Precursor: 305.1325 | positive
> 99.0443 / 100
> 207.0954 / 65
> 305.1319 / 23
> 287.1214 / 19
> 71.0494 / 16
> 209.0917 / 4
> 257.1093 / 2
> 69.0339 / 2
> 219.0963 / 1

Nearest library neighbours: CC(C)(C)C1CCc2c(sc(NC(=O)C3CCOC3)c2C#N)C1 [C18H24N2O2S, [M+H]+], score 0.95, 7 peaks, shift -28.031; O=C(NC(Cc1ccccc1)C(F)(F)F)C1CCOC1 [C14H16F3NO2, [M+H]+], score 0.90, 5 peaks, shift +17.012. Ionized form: [M+H]+. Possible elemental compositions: C16H20N2O2S (+2.2 ppm), C15H25ClO2S (-3.8 ppm), C10H22F2N2O4S (-5.3 ppm), C8H17ClN10O (-7.6 ppm), C7H19F2N6O3P (+9.2 ppm); 42 CHNOPSFCl formulas within 10 ppm. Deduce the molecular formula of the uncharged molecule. C16H20N2O2S. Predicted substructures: amide; nitrile; thiophene. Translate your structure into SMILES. N#Cc1c(NC(=O)C2CCOC2)sc2c1CCCCCC2. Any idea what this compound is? N-{3-cyano-4H,5H,6H,7H,8H,9H-cycloocta[b]thiophen-2-yl}oxolane-3-carboxamide. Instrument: Bruker timsTOF Pro 2. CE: 20 eV. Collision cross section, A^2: 174.4.
